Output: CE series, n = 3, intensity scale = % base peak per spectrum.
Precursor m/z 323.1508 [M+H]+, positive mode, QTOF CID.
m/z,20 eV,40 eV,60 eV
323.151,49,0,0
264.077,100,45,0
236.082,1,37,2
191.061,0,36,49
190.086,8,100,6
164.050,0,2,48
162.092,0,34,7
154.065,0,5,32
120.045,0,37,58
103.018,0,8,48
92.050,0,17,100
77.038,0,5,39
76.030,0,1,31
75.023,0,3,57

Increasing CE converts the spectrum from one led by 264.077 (C15H10N3O2+) to one led by 92.050 (C6H6N+).
Question: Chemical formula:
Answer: C18H18N4O2
Question: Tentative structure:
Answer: CCCNC(=O)c1cccc(C(=O)Nc2cccc3cn[nH]c23)c1
